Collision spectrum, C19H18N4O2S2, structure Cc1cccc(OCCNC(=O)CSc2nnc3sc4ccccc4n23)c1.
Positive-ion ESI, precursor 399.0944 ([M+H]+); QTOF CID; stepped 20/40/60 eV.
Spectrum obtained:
ions:
  - {MZ: 102.034, int: 5}
  - {MZ: 116.017, int: 4}
  - {MZ: 149.018, int: 6}
  - {MZ: 165.979, int: 2}
  - {MZ: 176.029, int: 11}
  - {MZ: 177.979, int: 32}
  - {MZ: 188.029, int: 3}
  - {MZ: 191.982, int: 25}
  - {MZ: 205.985, int: 11}
  - {MZ: 220.001, int: 15}
  - {MZ: 247.995, int: 100}
  - {MZ: 291.037, int: 3}
  - {MZ: 399.095, int: 39}
CCS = 190.3
